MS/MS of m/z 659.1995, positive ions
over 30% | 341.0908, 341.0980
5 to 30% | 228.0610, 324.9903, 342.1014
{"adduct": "[2M+Na]+", "formula": "C16H18N2O3S", "instrument": "Bruker timsTOF Pro 2", "collision_energy": "60 eV", "ccs": "231.1"}
